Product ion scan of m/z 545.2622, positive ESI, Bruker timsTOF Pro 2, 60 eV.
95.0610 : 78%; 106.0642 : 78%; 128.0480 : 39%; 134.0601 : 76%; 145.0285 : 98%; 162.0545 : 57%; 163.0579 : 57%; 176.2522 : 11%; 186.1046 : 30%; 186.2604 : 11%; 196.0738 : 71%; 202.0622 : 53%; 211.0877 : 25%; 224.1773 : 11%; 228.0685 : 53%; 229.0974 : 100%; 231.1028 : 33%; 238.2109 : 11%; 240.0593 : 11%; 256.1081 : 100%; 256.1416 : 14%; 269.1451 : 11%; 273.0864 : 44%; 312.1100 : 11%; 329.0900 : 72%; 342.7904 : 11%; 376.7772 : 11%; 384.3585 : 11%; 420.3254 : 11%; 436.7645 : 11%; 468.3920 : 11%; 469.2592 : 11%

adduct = [2M+H]+
formula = C14H16N4O2
precursor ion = C28H33N8O4+
fragments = 256.1081 C14H14N3O2+; 145.0285 C9H5O2+; 106.0642 C7H8N+
smiles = CCc1[nH]ncc1NC(=O)c1cccc(C(N)=O)c1C
